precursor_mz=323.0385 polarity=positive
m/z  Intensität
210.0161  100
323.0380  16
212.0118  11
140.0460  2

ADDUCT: [M+H]+
FORMULA: C11H10N6O2S2
SMILES: O=[N+]([O-])c1cnn(CCSc2nnc(-c3cccs3)[nH]2)c1
INSTRUMENT: Bruker timsTOF Pro 2
COLLISION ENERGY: 20 eV
CCS: 170.6
